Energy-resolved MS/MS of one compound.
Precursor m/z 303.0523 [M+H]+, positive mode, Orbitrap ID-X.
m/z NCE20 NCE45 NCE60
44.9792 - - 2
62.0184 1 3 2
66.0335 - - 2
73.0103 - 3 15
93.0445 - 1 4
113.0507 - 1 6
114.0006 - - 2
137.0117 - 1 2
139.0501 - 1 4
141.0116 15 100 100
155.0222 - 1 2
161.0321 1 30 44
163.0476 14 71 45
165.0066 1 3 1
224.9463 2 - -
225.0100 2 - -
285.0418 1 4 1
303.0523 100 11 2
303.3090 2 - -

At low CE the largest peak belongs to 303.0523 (C11H10F3N4OS+); by high CE, 141.0116 (C5H5N2OS+) is largest.
{"fragments": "163.0476 C6H6F3N2+; 161.0321 C6H4F3N2+; 141.0116 C5H5N2OS+", "formula": "C11H9F3N4OS", "smiles": "Cc1nc(C(=O)Nc2ncc(C)s2)cc(C(F)(F)F)n1"}
